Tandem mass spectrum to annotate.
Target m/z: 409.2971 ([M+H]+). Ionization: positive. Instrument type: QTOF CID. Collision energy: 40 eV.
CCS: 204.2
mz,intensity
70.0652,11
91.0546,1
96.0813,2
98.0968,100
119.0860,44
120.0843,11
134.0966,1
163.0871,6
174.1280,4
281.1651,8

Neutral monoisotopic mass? 408.2889
Composition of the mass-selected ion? C25H37N4O+
Determine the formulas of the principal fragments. 281.1651 C18H21N2O+, 163.0871 C9H11N2O+, 119.0860 C9H11+, 98.0968 C6H12N+, 70.0652 C4H8N+
What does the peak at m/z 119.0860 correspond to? C9H11+
What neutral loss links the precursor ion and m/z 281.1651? C7H16N2
Which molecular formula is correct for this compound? C25H36N4O
Degrees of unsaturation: 10
Predicted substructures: tertiary amine, urea, benzene ring, piperidine
Chemical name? 3-[(2,4-dimethylphenyl)methyl]-1-{2-[methyl(1-methylpiperidin-4-yl)amino]-1-phenylethyl}urea
Q: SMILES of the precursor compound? c1cc(C)cc(C)c1CNC(=O)NC(CN(C)C1CCN(C)CC1)c1ccccc1
